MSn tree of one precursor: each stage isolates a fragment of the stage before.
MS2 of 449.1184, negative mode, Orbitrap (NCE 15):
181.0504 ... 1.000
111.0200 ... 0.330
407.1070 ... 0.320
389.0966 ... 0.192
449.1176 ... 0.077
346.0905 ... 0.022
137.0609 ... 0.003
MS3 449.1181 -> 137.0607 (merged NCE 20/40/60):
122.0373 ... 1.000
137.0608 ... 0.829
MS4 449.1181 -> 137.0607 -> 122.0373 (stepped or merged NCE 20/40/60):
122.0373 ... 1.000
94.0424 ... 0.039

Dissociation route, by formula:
C20H21N2O10- -(C12H12N2O8)-> C8H9O2- -(CH3)-> C7H6O2-
Question: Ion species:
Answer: [M-H]-
Question: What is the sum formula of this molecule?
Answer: C20H22N2O10
Question: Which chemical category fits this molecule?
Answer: Nucleosides, nucleotides, and analogues > Pyrimidine nucleosides
Question: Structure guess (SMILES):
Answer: COc1cc(O)cc(C)c1C(=O)OC1C(CO)OC(n2ccc(=O)[nH]c2=O)C1OC(C)=O
Question: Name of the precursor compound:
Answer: kipukasin B
Question: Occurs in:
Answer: Aspergillus versicolor
